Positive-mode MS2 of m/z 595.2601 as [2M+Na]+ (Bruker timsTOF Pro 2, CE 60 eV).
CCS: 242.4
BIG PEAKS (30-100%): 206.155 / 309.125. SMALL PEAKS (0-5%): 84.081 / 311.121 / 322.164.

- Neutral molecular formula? C13H22N2O3S
- Main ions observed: 206.155 C13H20NO+
- 2D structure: NS(=O)(=O)CC1CCCN1C(=O)C1C2CCCCC21
